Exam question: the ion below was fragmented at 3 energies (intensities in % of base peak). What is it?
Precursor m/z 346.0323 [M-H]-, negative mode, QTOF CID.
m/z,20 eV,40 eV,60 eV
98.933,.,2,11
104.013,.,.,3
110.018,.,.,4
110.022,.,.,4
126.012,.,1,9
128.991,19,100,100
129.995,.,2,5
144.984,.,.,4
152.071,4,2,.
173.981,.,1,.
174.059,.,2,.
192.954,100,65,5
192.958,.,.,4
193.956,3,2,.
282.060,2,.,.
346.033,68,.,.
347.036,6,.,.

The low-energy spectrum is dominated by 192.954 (C6H3ClFO2S-), the high-energy spectrum by 128.991 (C6H3ClF-).
- Annotated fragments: 192.954 C6H3ClFO2S-, 128.991 C6H3ClF-
- Best-fit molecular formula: C14H15ClFNO4S
- Molecular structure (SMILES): O=C(O)C1C2CCCC2CN1S(=O)(=O)c1ccc(F)cc1Cl
